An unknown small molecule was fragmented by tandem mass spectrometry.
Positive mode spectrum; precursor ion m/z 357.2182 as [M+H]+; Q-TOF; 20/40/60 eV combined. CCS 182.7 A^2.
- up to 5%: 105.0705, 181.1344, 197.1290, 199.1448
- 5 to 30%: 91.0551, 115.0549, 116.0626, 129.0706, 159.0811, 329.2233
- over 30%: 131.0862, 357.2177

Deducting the [M+H]+ adduct from the precursor gives 357.2182 - 1.0073 = 356.2109 Da.
Within 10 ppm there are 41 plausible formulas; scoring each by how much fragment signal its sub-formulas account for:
C14H28N8OS +0.7 ppm, 92%
C21H28N2O3 +2.6 ppm, 100%
C15H29N6O2P +5.5 ppm, 100%
C14H25FN8O2 +6.9 ppm, 100%
Equal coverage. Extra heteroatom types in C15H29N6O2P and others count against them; C21H28N2O3 stands (+2.6 ppm, RDBE 9).
Diagnostic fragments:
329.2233 C20H29N2O2+, loss of carbon monoxide (CO)
159.0811 C11H11O+, loss of C10H18N2O2
131.0862 C10H11+, loss of C11H18N2O3
129.0706 C10H9+, loss of C11H20N2O3
116.0626 C9H8+, loss of C12H21N2O3
115.0549 C9H7+, loss of C12H22N2O3
91.0551 C7H7+, loss of C14H22N2O3
Explained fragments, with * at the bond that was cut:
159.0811 *C(=O)C1(c2cccc(C)c2)CC1
131.0862 *C1(c2cccc(C)c2)CC1
129.0706 *C1(c2cccc(C)c2)CC1
116.0626 *c1cccc(C2(*)CC2)c1
This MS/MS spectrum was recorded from C(N)(=O)C1CCC(C2CCN(C(=O)C3(c4cccc(C)c4)CC3)CC2)O1, which has the formula C21H28N2O3.
